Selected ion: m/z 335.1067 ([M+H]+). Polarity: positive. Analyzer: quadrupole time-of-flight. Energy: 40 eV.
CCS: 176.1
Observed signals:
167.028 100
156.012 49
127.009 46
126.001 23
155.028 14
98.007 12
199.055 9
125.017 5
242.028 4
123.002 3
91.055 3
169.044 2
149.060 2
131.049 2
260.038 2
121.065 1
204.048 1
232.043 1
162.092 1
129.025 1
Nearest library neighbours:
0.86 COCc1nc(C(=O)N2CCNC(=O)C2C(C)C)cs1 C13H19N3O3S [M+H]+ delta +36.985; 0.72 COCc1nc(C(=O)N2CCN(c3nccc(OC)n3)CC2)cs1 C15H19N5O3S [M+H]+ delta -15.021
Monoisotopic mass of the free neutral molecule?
334.0987
Formula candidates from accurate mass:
C11H21F2O7P (+0.4 ppm), C16H18N2O4S (+2.1 ppm), C14H15FN6OS (-5.3 ppm); 88 CHNOPSFCl formulas within 10 ppm
Which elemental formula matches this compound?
C16H18N2O4S
Diagnostic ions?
91.055 = benzyl/tropylium
Candidate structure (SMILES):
COCc1nc(C(=O)N2CCOc3ccccc3C2CO)cs1
